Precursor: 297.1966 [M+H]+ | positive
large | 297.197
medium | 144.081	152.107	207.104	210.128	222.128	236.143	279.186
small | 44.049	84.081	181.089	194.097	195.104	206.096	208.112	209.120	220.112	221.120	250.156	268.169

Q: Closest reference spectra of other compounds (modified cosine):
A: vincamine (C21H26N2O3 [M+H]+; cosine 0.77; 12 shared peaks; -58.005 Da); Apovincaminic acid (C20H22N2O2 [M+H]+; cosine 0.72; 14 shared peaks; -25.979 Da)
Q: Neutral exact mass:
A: 296.1889
Q: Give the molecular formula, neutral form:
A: C19H24N2O
Q: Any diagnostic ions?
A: 84.081 = tetrahydropyridinium (piperidine type)
Q: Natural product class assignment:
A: Alkaloids / Tryptophan alkaloids / Aspidosperma type
Q: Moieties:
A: alcohol; tertiary amine; benzene ring; indole; piperidine
Q: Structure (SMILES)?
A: CCC12CCCN3CCc4c(n(c5ccccc45)C(O)C1)C32
Q: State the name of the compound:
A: 14-Isoeburnamine
Q: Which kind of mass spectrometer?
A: Orbitrap ID-X
Q: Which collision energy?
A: NCE 20/45/60 merged
